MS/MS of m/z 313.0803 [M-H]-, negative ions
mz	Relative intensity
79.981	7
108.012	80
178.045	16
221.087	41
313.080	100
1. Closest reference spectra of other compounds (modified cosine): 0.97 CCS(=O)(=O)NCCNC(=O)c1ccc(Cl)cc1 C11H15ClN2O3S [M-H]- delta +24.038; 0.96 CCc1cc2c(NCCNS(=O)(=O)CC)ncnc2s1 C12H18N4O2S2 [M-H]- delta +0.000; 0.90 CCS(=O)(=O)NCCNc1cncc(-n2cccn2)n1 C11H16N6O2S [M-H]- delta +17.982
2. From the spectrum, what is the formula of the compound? C12H18N4O2S2
3. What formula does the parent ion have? C12H17N4O2S2-
4. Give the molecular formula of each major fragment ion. 221.087 C10H13N4S-; 178.045 C8H8N3S-; 108.012 C2H6NO2S-; 79.981 H2NO2S-
5. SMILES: CCS(=O)(=O)NCCNc1nc(C)nc2scc(C)c12
6. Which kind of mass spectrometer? Bruker timsTOF Pro 2
7. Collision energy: 20 eV
8. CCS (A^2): 170.5
